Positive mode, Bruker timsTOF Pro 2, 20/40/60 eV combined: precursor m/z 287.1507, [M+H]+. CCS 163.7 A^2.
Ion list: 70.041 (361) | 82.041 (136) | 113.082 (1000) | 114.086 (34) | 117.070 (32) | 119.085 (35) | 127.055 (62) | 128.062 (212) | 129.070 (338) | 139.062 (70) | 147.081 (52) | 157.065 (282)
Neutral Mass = 286.1430
Candidate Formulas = C7H20ClFN8O (+0.6 ppm), C15H18N4O2 (+1.6 ppm), C9H24Cl2N6 (-1.8 ppm), C8H15FN10O (+7.0 ppm); 23 CHNOPSFCl formulas within 10 ppm
Formula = C15H18N4O2
Fragments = 129.070 C10H9+, 113.082 C4H9N4+, 70.041 C2H4N3+
Smiles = CN(Cc1nnc[nH]1)C(=O)C1(O)CCc2ccccc2C1
